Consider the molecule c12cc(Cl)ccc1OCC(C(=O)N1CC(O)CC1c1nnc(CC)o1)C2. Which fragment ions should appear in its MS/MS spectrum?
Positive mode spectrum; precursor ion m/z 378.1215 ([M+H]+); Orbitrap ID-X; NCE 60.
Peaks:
dominant (over 30%) | 68.0492 [C4H6N+]	86.0597 [C4H8NO+]
intermediate (5 to 30%) | 58.0649 [C3H8N+]	99.0550 [C4H7N2O+]	103.0539 [C8H7+]	132.0568	139.0308 [C8H8Cl+]	167.0258 [C9H8ClO+]
